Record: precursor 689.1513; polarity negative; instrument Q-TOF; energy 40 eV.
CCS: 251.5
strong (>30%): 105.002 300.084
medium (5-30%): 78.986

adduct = [2M-H]-
formula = C15H20ClNO4S
fragments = 300.084 C14H19ClNO2S-; 105.002 C3H5O2S-; 78.986 CH3O2S-
smiles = O=C(O)CS(=O)(=O)CCN1CCC(c2ccc(Cl)cc2)CC1
